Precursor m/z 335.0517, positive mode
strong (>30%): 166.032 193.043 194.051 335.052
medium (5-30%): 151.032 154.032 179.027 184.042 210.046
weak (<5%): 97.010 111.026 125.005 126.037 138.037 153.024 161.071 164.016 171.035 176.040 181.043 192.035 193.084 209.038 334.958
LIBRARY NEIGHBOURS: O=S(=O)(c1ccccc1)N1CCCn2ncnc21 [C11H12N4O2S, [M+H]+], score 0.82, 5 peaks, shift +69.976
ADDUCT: [M+H]+
NEUTRAL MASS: 334.0446
FORMULA: C15H14N2O3S2
RDBE: 10
SMILES: c1(=O)[nH]c(CS(=O)(=O)c2ccccc2)nc2sc(C)c(C)c12
INSTRUMENT: Orbitrap ID-X
COLLISION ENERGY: NCE 20/30/60 merged
